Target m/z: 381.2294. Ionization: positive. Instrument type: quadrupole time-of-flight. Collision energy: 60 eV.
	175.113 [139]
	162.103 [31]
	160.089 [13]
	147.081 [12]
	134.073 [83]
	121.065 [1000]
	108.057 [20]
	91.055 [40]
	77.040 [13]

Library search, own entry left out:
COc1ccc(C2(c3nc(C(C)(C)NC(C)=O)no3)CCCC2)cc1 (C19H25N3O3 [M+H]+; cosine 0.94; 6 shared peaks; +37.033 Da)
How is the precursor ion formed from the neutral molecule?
[M+H]+
Monoisotopic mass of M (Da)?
380.2212
Based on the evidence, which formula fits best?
C22H28N4O2
Precursor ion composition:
C22H29N4O2+
What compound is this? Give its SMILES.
COc1ccc(C2(C(=O)NC3CCCN(c4ncccn4)C3)CCCC2)cc1
Identity:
1-(4-methoxyphenyl)-N-[1-(pyrimidin-2-yl)piperidin-3-yl]cyclopentane-1-carboxamide
